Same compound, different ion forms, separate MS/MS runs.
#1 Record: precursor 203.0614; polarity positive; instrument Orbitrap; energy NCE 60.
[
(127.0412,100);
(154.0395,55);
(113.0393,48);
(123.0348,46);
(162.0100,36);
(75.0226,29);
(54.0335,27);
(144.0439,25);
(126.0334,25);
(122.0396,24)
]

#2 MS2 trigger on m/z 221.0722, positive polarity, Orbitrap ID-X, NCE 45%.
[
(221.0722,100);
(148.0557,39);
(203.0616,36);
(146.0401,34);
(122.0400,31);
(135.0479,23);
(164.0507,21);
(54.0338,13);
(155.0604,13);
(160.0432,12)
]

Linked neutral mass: 220.0647 from 203.0614 as [M+H-H2O]+; 220.0649 from 221.0722 as [M+H]+
FORMULA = C11H9FN2O2
FRAGMENTS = from the [M+H]+ precursor, 203.0616 C11H8FN2O+; 160.0432 C9H5FN2+; 155.0604 C10H7N2+; 146.0401 C9H5FN+
SMILES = Cc1cn(-c2ccc(F)cc2)nc1C(=O)O
